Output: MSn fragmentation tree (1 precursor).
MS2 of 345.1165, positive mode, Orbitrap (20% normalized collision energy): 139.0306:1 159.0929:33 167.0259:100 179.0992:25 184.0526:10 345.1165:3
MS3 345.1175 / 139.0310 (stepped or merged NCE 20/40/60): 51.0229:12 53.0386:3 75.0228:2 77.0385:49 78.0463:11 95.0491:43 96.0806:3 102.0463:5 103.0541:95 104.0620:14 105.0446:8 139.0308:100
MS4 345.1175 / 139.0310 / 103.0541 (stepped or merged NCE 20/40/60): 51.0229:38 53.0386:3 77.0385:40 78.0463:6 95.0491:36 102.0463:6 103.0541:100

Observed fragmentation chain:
C16H20ClF2N2O2+, minus C8H12F2N2O2 gives C8H8Cl+, minus ClH gives C8H7+
PRECURSOR_TYPE:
[M+H]+
Which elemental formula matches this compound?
C16H19ClF2N2O2
Compound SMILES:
O=C(NC1CCC(F)(F)CC1)NC1CCOc2c(Cl)cccc21
